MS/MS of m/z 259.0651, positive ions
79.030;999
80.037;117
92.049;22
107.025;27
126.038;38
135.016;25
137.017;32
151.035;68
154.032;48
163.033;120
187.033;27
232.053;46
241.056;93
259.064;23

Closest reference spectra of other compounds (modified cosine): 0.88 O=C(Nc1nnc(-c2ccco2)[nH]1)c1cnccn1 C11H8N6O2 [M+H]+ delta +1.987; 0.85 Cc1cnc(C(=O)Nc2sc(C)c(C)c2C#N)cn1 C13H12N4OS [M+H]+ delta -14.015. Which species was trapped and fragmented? [M+H]+. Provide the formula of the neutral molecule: C12H10N4OS. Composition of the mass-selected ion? C12H11N4OS+. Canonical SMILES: Cc1sc(NC(=O)c2cnccn2)c(C#N)c1C. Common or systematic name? N-(3-cyano-4,5-dimethylthiophen-2-yl)pyrazine-2-carboxamide. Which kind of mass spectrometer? Bruker timsTOF Pro 2. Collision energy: 40 eV. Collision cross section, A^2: 156.6.
